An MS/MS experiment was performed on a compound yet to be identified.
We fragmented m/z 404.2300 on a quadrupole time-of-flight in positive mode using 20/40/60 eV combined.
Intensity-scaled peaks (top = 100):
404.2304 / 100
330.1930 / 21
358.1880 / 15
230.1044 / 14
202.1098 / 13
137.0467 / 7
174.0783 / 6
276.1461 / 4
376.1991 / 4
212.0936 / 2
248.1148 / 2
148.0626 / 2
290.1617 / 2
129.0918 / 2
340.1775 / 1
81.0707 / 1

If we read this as [M+H]+, the neutral should be 404.2300 - 1.0073 = 403.2227 Da.
Tolerance 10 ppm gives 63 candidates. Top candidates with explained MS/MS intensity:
C20H29N5O4 +1.9 ppm, 99%
C18H34N3O5P -2.2 ppm, 100%
C19H34ClN3O4 -2.6 ppm, 99%
C18H26FN9O -4.2 ppm, 98%
C19H33NO8 +5.2 ppm, 90%
Parsimony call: C20H29N5O4 (+1.9 ppm, RDBE 9) beats C18H34N3O5P, which covers the fragments equally but needs more heteroatom kinds.
Product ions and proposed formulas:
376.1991 C18H26N5O4+, loss of ethylene (C2H4)
358.1880 C18H24N5O3+, loss of ethanol (C2H6O)
330.1930 C17H24N5O2+, loss of C3H6O2 (methyl acetate or propionic acid)
276.1461 C13H18N5O2+, loss of C7H12O2
230.1044 C11H12N5O+, loss of C9H18O3
202.1098 C10H12N5+, loss of C10H18O4
174.0783 C8H8N5+, loss of C12H22O4
Bond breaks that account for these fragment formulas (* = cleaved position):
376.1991 *OC(=O)C1CCCN(c2ncnc3c2ncn3CC(CO)C2CCOC2)C1
358.1880 *C(=O)C1CCCN(c2ncnc3c2ncn3CC(CO)C2CCOC2)C1
330.1930 *C1CCCN(c2ncnc3c2ncn3CC(CO)C2CCOC2)C1
276.1461 *n1cnc2c(N3CCCC(C(=O)OCC)C3)ncnc21
Output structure C1OCCC1C(CO)Cn1cnc2c(N3CCCC(C(=O)OCC)C3)ncnc21, formula C20H29N5O4.
